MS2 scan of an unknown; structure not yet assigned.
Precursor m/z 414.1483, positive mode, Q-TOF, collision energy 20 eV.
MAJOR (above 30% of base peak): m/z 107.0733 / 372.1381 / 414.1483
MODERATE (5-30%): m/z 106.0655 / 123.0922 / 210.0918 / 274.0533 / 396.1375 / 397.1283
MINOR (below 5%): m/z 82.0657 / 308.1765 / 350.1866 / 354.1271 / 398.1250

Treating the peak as [M+H]+ leaves a neutral of 414.1483 - 1.0073 = 413.1410 Da.
Mass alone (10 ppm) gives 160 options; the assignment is C21H23N3O4S, error +0.2 ppm, RDBE 12.
Here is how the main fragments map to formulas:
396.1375 C21H22N3O3S+, loss of water (H2O)
372.1381 C19H22N3O3S+, loss of C2H2O
274.0533 C14H12NO3S+, loss of C7H12N2O
210.0918 C14H12NO+, loss of C7H12N2O3S
123.0922 C7H11N2+, loss of C14H13NO4S
107.0733 C7H9N+, loss of C14H15N2O4S
106.0655 C7H8N+, loss of C14H16N2O4S
Final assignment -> N-(4-methylphenyl)-4-{4-oxo-3,9-diazabicyclo[4.2.1]nonane-9-carbonyl}benzene-1-sulfonamide, C21H23N3O4S, Cc1ccc(NS(=O)(=O)c2ccc(C(=O)N3C4CCC3CC(=O)NC4)cc2)cc1
